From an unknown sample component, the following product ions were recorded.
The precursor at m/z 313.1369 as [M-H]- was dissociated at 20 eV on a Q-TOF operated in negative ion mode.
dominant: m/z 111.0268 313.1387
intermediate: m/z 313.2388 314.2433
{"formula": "C18H22N2OS", "smiles": "CCc1ccc(C(=O)NCC2CCN(c3ccccc3)C2)s1"}
